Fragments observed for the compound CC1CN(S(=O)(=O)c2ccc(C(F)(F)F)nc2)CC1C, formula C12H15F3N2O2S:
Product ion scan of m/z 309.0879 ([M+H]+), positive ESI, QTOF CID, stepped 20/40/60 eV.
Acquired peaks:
# 30-100%
98.0970 [C6H12N+],128.0312 [C6H4F2N+],309.0887 [C12H16F3N2O2S+]
# 5-30%
75.0044,101.0201,116.0312,127.0234,136.0375,144.0262,147.0300,163.0248,164.0325,211.9998 [C6H5F3NO2S+]
# 0-5%
81.0703 [C6H9+],100.0124,135.0296
